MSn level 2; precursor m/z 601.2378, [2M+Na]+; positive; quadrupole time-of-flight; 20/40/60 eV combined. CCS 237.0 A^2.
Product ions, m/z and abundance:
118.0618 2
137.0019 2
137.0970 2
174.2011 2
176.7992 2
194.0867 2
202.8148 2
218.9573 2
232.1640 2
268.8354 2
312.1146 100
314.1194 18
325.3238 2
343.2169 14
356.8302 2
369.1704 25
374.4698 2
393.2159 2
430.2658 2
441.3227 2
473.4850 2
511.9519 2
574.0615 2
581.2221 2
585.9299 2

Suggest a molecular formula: C15H19N3OS. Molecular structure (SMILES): Cn1cccc1C(=O)NCCc1nc2c(s1)CCCC2.
